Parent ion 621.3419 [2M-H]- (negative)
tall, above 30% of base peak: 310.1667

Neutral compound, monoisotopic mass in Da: 311.1746
What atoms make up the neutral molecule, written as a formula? C17H21N5O
What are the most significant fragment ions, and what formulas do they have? 310.1667 C17H20N5O-
Instrument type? Bruker timsTOF Pro 2
CE: 20 eV
CCS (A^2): 242.9
